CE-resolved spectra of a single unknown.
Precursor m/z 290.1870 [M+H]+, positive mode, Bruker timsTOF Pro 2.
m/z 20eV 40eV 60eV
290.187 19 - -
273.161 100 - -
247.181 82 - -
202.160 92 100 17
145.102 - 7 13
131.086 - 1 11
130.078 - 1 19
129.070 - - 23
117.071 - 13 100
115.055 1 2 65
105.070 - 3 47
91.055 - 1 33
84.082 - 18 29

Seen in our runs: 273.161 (C16H21N2O2+) tops the low-energy scan, 117.071 (C9H9+) tops the high-energy scan.
{"fragments": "273.161 C16H21N2O2+; 247.181 C15H23N2O+; 202.160 C14H20N+; 145.102 C11H13+; 131.086 C10H11+; 130.078 C10H10+; 129.070 C10H9+; 117.071 C9H9+", "formula": "C16H23N3O2", "smiles": "Cc1ccccc1C1CCN(C(C)C(=O)NC(N)=O)CC1"}
